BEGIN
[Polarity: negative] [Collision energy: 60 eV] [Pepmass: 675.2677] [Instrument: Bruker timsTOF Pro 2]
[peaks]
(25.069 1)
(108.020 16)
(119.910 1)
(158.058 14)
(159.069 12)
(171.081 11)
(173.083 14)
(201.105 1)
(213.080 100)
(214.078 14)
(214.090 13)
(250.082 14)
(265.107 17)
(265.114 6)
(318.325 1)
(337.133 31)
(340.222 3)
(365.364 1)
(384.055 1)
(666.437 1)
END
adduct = [2M-H]-
neutral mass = 338.1379
formula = C18H18N4O3
fragments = 213.080 C11H9N4O-, 173.083 C9H9N4-, 159.069 C8H7N4-
smiles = COc1ccc(OC(C)C(=O)Nc2cccc(-c3nnc[nH]3)c2)cc1
